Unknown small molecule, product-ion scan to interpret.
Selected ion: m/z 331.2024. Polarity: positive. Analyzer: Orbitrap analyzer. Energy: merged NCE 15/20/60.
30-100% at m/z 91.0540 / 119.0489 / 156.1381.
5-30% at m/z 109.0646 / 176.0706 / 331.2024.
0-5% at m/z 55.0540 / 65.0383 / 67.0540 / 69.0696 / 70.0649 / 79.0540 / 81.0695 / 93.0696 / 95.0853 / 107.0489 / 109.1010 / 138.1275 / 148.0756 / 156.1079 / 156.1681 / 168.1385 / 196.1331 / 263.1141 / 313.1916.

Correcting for [M+H]+, the parent compound comes out at 331.2024 - 1.0073 = 330.1951 Da.
Against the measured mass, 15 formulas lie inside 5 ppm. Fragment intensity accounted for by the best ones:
C12H26N8OS +0.3 ppm, 99%
C19H26N2O3 +2.4 ppm, 99%
C14H27ClN6O +5.0 ppm, 74%
Candidate C19H26N2O3 preferred (+2.4 ppm, RDBE 8); candidates such as C12H26N8OS achieve the same coverage only with more heteroatom kinds.
Formulas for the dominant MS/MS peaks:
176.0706 C10H10NO2+, loss of C9H17NO
156.1381 C9H18NO+, loss of C10H9NO2
119.0489 C8H7O+, loss of C11H20N2O2
109.0646 C7H9O+, loss of C12H18N2O2
91.0540 C7H7+, loss of C12H20N2O3
Compound: Cc1ccccc1C(=O)NCC(=O)N1CCC(C2CCOCC2)C1; Formula: C19H26N2O3
